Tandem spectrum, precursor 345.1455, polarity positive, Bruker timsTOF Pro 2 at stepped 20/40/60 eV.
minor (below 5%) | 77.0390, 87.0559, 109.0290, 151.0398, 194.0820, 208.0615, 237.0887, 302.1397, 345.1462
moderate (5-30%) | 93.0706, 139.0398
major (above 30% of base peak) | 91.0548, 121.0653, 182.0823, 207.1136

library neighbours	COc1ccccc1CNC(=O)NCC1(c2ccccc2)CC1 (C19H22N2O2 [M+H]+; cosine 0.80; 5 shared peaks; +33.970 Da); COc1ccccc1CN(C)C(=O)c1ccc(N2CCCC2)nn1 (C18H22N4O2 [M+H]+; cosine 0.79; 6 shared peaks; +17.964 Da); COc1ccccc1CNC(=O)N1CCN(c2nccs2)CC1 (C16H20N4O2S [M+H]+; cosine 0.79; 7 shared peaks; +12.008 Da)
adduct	[M+H]+
candidate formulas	C13H23F3N2O3S (+0.2 ppm), C18H20N2O5 (+2.9 ppm), C16H17FN6O2 (-4.3 ppm), C13H29ClN2O2S2 (+6.8 ppm), C12H29N2O3PS2 (+7.3 ppm); 67 CHNOPSFCl formulas within 10 ppm
formula	C18H20N2O5
precursor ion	C18H21N2O5+
fragments	207.1136 C11H15N2O2+, 182.0823 C9H12NO3+, 139.0398 C7H7O3+, 121.0653 C8H9O+, 91.0548 C7H7+
diagnostic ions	91.0548 = benzyl/tropylium
smiles	c1cccc(OC)c1CNC(=O)NCCOc1ccc2c(c1)OCO2
